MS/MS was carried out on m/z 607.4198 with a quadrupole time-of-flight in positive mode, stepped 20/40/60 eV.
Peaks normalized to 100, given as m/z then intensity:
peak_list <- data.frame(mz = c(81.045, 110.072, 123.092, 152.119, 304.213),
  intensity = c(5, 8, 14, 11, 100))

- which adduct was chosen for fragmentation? [2M+H]+
- Top-ranked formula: C16H25N5O
- Ion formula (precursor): C32H51N10O2+
- Compound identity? {[1-(propan-2-yl)-1H-imidazol-5-yl]methyl}({[(2R,3S)-2-(1H-pyrazol-4-yl)oxan-3-yl]methyl})amine
- Structure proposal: CC(C)n1cncc1CNCC1CCCOC1c1cn[nH]c1
